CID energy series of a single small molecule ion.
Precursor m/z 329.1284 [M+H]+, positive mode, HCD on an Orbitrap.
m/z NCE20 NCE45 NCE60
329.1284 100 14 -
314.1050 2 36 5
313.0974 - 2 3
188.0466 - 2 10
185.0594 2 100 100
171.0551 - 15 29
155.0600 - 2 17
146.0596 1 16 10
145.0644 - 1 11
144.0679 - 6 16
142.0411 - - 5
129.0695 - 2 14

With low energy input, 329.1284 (C21H17N2O2+) is the prominent product ion; with high energy input, 185.0594 (C12H9O2+) is.
fragments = 314.1050 C20H14N2O2+; 185.0594 C12H9O2+; 171.0551 C10H7N2O+; 155.0600 C10H7N2+; 145.0644 C10H9O+; 144.0679 C9H8N2+; 129.0695 C10H9+
formula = C21H16N2O2
smiles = c1(NC(=O)c2cc3ccccc3cc2OC)cccc2ncccc12
